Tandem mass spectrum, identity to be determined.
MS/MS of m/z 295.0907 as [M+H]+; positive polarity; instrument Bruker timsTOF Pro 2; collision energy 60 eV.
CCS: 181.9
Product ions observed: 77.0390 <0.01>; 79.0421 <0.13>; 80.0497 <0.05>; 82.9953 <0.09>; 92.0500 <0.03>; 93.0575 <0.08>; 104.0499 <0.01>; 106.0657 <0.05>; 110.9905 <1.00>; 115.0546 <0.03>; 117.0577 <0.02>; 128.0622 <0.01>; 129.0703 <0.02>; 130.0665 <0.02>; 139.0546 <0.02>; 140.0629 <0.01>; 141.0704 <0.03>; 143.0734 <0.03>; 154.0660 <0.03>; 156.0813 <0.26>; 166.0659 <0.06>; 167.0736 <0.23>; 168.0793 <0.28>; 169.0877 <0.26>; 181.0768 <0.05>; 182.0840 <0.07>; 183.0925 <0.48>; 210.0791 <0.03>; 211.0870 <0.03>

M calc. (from [M+H]+): 295.0907 - 1.0073 = 294.0834 Da
50 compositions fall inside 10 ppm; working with C17H14N2OS (+2.5 ppm; RDBE 12).
The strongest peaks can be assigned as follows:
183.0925 C12H11N2+, loss of C5H4OS
169.0877 C12H11N+, loss of C5H4NOS
168.0793 C12H10N+, loss of C5H5NOS
167.0736 C12H9N+, loss of C5H6NOS
110.9905 C5H3OS+, loss of C12H12N2
Top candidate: N-{4-[(pyridin-4-yl)methyl]phenyl}thiophene-2-carboxamide, C17H14N2OS, SMILES O=C(Nc1ccc(Cc2ccncc2)cc1)c1cccs1
